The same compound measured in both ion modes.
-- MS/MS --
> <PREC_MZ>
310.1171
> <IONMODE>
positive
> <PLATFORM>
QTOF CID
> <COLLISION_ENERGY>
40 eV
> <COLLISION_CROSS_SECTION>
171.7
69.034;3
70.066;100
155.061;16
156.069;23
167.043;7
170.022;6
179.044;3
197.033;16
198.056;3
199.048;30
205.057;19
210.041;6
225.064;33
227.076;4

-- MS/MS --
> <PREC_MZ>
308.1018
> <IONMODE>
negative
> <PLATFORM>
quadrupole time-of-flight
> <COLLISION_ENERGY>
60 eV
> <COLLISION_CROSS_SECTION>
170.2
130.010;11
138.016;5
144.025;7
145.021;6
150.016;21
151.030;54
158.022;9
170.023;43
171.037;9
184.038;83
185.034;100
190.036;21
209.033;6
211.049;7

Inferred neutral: 309.1098 from 310.1171 as [M+H]+, 309.1091 from 308.1018 as [M-H]-
FORMULA	C15H14F3N3O
FRAGMENTS	from the [M-H]- precursor, 185.034 C8H4F3N2-, 184.038 C9H5F3N-, 170.023 C8H3F3N-, 151.030 C10H3N2-, 150.016 C8H2F2N-
SMILES	N#Cc1ccc(NC2CCN(C3CC3)C2=O)cc1C(F)(F)F
